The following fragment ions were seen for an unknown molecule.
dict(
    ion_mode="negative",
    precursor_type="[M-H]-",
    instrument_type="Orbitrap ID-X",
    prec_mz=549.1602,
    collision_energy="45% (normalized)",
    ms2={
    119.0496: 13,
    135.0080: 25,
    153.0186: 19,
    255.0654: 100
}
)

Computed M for [M-H]-: 549.1602 + 1.0073 = 550.1675
315 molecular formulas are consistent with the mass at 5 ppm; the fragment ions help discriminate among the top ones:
C31H26N4O4S 0.0 ppm, 100%
C23H22N10O7 +0.3 ppm, 100%
C32H32Cl2O4 -0.5 ppm, 100%
C26H30O13 -2.1 ppm, 100%
Result: C26H30O13 (-2.1 ppm, RDBE 12). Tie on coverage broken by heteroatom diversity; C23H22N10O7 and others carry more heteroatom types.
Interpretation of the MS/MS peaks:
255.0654 C15H11O4-, loss of C11H18O9
153.0186 C7H5O4-, loss of C19H24O9
135.0080 C7H3O3-, loss of C19H26O10
119.0496 C8H7O-, loss of C18H22O12
Substructures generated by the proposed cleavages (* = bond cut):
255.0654 *Oc1ccc(C=CC(=O)c2ccc(O)cc2O)cc1
135.0080 *C(=O)c1ccc(O)cc1O
119.0496 *C=Cc1ccc(O*)cc1
Spectrum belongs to Isoliquiritin apioside (C26H30O13); structure given as O=C(C=Cc1ccc(OC2OC(CO)C(O)C(O)C2OC2OCC(O)(CO)C2O)cc1)c1ccc(O)cc1O.
Pathway/superclass/class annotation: Shikimates and Phenylpropanoids > Flavonoids
Producer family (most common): Fabaceae
